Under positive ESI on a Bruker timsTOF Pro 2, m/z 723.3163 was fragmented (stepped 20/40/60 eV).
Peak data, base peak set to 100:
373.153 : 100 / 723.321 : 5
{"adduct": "[2M+Na]+", "formula": "C21H22N2O3", "fragments": "373.153 C21H22N2NaO3+"}
